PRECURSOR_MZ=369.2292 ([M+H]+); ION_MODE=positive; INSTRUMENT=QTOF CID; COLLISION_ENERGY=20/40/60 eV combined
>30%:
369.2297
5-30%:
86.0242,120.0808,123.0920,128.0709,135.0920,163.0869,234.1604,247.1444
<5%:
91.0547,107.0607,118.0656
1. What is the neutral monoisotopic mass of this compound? 368.2212
2. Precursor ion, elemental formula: C21H29N4O2+
3. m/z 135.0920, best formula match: C8H11N2+
4. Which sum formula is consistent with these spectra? C21H28N4O2
5. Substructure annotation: amide; benzene ring; imidazole
6. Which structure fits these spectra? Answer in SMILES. CCCN(CC(=O)Nc1ccccc1C)C(=O)Cn1cnc2c1CCCC2
